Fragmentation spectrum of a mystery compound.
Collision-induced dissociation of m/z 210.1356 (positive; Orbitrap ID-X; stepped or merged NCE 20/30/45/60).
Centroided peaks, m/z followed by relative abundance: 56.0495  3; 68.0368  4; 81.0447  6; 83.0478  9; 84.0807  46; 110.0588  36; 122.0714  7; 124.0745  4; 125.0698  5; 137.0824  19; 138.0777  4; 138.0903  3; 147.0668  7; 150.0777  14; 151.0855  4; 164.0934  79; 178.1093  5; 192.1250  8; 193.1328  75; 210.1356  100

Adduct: [M+H]+
Which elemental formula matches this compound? C9H15N5O
What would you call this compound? minoxidil
SMILES: N=c1nc(N2CCCCC2)cc(N)n1O
